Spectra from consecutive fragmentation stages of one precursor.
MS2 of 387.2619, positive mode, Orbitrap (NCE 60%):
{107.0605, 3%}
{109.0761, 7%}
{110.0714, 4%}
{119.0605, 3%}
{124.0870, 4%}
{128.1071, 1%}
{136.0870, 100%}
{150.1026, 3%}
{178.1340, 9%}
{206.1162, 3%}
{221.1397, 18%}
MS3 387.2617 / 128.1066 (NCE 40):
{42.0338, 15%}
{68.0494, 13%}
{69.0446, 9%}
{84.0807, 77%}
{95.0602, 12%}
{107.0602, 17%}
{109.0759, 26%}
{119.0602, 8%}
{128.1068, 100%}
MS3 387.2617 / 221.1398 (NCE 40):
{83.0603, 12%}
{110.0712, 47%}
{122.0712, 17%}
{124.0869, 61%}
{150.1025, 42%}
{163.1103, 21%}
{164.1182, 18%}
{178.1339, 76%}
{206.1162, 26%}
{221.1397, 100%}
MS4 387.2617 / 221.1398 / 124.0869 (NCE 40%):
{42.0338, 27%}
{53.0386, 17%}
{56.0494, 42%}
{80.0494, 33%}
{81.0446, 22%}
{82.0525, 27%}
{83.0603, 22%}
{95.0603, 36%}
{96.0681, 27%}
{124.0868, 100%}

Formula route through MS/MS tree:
C19H31N8O+, minus C8H14N4 gives C11H17N4O+, minus C5H7NO gives C6H10N3+
Ionized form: [M+H]+
Suggest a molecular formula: C19H30N8O
What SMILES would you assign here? Cc1cc(N2CCCC(NC(=O)N(C)Cc3cnc(N(C)C)nc3)C2)n(C)n1
